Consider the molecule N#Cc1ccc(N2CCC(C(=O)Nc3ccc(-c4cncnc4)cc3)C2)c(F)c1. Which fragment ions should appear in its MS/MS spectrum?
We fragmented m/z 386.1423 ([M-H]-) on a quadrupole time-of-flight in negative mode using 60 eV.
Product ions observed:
BEGIN PEAKS
100.0193|5 [C7H2N-]
115.0303|9 [C7H3N2-]
120.0255|5 [C7H3FN-]
135.0365|18 [C7H4FN2-]
143.0253|3
153.0459|7 [C10H5N2-]
155.0617|2 [C10H7N2-]
170.0731|100
183.0563|3 [C11H7N2O-]
END PEAKS
